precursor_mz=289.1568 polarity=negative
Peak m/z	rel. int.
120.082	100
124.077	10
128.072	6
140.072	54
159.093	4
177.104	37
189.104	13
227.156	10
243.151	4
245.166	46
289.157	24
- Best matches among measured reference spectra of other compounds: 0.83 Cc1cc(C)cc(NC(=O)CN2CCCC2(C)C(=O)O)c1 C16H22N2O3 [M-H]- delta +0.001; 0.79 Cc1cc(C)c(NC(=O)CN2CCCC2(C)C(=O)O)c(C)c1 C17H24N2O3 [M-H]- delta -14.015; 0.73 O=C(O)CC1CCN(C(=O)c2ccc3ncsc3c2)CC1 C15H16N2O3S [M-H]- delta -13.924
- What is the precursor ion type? [M-H]-
- Monoisotopic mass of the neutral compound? 290.1630
- Possible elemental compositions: C13H23FN2O4 (-0.4 ppm), C9H22N8OS (+1.2 ppm), C14H27O4P (-2.1 ppm), C15H27ClO3 (-2.7 ppm), C16H22N2O3 (+3.6 ppm); 7 CHNOPSFCl formulas within 5 ppm
- What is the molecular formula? C16H22N2O3
- What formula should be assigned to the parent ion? C16H21N2O3-
- Ring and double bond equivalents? 7
- Which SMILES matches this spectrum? Cc1ccc(NC(=O)CN2CCC(C(=O)O)CC2)c(C)c1
- Instrument: Orbitrap ID-X
- Collision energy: NCE 45%
